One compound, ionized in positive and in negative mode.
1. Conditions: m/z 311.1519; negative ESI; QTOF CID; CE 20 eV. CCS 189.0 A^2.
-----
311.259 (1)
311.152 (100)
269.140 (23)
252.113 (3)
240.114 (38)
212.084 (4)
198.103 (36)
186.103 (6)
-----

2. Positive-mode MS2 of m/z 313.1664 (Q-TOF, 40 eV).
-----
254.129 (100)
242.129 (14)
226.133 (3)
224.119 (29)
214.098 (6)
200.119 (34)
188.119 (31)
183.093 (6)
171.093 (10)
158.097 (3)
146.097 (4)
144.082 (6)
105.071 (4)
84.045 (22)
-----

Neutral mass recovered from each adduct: 312.1592 from 311.1519 as [M-H]-; 312.1591 from 313.1664 as [M+H]+.
Q: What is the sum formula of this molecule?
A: C17H20N4O2
Q: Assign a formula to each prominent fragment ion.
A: from the [M-H]- precursor, 269.140 C15H17N4O-; 240.114 C14H14N3O-; 212.084 C12H10N3O-; 198.103 C12H12N3-; 186.103 C11H12N3-
Q: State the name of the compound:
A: 1-acetyl-N-[3-(3,5-dimethylphenyl)-1H-pyrazol-5-yl]azetidine-3-carboxamide
Q: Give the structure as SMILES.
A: CC(=O)N1CC(C(=O)Nc2cc(-c3cc(C)cc(C)c3)n[nH]2)C1
